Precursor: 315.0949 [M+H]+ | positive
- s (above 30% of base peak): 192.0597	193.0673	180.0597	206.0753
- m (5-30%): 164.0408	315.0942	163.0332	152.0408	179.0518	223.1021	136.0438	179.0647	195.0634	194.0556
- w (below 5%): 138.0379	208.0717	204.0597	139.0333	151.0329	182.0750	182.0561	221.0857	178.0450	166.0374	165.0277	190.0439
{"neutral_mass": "314.0871", "formula": "C12H18N4O2S2", "fragments": "223.1021 C10H15N4S+, 206.0753 C10H12N3S+, 204.0597 C10H10N3S+, 192.0597 C9H10N3S+, 180.0597 C8H10N3S+, 164.0408 C8H8N2S+, 163.0332 C8H7N2S+, 136.0438 C4H10NO2S+", "name": "N-[2-({2,5-dimethylthieno[2,3-d]pyrimidin-4-yl}amino)ethyl]ethane-1-sulfonamide", "smiles": "CCS(=O)(=O)NCCNc1nc(C)nc2scc(C)c12", "instrument": "Bruker timsTOF Pro 2", "collision_energy": "40 eV", "ccs": "165.9"}
